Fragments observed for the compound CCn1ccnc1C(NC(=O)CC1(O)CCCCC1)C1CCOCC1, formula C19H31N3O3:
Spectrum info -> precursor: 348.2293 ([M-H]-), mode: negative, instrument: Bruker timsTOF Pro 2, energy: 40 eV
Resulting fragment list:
mz,intensity
67.030,30
124.076,32
133.076,334
163.087,572
180.114,263
222.125,999
250.156,95
CCS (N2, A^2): 196.3
